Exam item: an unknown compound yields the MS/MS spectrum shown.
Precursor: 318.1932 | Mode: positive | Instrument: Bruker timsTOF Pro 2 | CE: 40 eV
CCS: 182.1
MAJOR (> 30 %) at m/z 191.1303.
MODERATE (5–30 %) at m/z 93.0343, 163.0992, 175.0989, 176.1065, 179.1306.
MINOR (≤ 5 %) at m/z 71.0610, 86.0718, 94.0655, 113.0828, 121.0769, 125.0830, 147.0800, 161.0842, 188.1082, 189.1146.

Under [M+H]+, neutral M equals 318.1932 - 1.0073 = 317.1859 Da.
The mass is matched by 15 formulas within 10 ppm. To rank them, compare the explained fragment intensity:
C16H23N5O2 +2.4 ppm, 100%
C11H24ClN9 +5.1 ppm, 91%
C13H24FN5O3 -1.2 ppm, 90%
C14H28N3O3P -2.9 ppm, 90%
C13H27ClF3N3 +4.3 ppm, 82%
Formula C16H23N5O2 matches the most product ion signal (+2.4 ppm, 8 rings plus double bonds).
Main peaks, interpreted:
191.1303 C10H15N4+, loss of C6H9NO2
176.1065 C11H14NO+, loss of C5H10N4O
175.0989 C9H11N4+, loss of C7H13NO2
163.0992 C8H11N4+, loss of C8H13NO2
93.0343 C6H5O+, loss of C10H19N5O
Which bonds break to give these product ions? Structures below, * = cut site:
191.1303 *CC1CC(c2nnc(N(C)C)[nH]2)CC1*
175.0989 *C1CC(c2nnc(N(C)C)[nH]2)CC1*
93.0343 *C(=O)C#CC1CC1
What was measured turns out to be N(CC1CC(c2nnc(N(C)C)[nH]2)CC1O)C(=O)C#CC1CC1, i.e. C16H23N5O2.
